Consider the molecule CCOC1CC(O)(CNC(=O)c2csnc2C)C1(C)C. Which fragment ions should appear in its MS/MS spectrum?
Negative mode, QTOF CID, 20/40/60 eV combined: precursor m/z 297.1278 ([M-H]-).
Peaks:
- 98.007 | 6 C4H4NS-
- 152.072 | 2 C8H10NO2-
- 166.992 | 15 C6H3N2O2S-
- 181.008 | 5 C7H5N2O2S-
- 182.016 | 100 C7H6N2O2S-
- 198.114 | 5 C10H16NO3-
- 251.087 | 8 C12H15N2O2S-
- 297.128 | 7 C14H21N2O3S-
